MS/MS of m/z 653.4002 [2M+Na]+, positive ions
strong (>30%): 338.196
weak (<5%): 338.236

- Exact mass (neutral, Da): 315.2059
- Anyone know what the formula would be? C17H25N5O
- The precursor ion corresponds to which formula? C34H50N10NaO2+
- Give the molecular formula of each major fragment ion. 338.196 C17H25N5NaO+
- MS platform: Bruker timsTOF Pro 2
- CE: 20/40/60 eV combined
- CCS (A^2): 261.4
